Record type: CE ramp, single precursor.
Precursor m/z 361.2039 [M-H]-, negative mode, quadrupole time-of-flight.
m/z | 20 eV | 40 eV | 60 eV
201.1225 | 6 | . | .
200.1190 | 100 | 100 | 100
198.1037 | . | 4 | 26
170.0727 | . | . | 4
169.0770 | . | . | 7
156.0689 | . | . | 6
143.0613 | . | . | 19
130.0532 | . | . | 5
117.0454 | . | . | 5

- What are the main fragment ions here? 200.1190 C12H14N3-; 198.1037 C12H12N3-; 143.0613 C9H7N2-
- Candidate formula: C22H26N4O
- Structure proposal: Cc1ccccc1C(C)NC(=O)N1CCC(c2nc3ccccc3[nH]2)CC1
